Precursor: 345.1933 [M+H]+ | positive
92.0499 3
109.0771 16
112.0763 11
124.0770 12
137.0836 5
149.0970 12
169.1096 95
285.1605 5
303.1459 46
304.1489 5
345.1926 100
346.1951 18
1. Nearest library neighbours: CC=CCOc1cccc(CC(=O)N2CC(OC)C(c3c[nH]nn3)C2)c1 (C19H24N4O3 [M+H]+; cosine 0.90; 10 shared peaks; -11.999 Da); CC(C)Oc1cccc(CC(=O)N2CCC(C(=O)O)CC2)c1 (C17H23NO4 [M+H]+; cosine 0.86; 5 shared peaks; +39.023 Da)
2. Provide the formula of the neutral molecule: C18H24N4O3
3. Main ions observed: 303.1459 C15H19N4O3+, 169.1096 C7H13N4O+, 124.0770 C7H10NO+
4. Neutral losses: C3H6 (propene) to 303.1459
5. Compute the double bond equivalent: 9
6. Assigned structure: C1C(c2c[nH]nn2)C(OC)CN1C(=O)Cc1cccc(OC(C)C)c1
7. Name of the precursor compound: 1-[(3S,4S)-3-methoxy-4-(1H-1,2,3-triazol-4-yl)pyrrolidin-1-yl]-2-[3-(propan-2-yloxy)phenyl]ethan-1-one
8. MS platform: Bruker timsTOF Pro 2
9. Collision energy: 20 eV
10. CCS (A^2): 189.7
